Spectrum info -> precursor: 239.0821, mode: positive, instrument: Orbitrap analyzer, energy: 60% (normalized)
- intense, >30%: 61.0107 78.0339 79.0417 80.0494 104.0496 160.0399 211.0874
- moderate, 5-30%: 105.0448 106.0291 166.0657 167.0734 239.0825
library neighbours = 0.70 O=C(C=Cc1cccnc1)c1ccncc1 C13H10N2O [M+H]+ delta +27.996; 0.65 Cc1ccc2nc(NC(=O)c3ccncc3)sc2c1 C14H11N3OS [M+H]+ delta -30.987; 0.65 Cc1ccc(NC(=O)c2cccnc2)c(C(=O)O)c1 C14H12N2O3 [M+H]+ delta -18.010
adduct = [M+H-H2O]+
neutral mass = 256.0848
candidate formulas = C7H18ClN4O2P (-0.8 ppm), C9H15F3N2OS (-1.3 ppm), C8H18Cl2N4O (-1.5 ppm), C14H12N2O3 (+2.3 ppm); 12 CHNOPSFCl formulas within 5 ppm
formula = C14H12N2O3
fragments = 211.0874 C13H11N2O+; 160.0399 C9H6NO2+; 104.0496 C7H6N+
groups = carboxylic acid; amide; benzene ring; pyridine
smiles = c1(C)cccc(C(=O)O)c1NC(=O)c1ccncc1
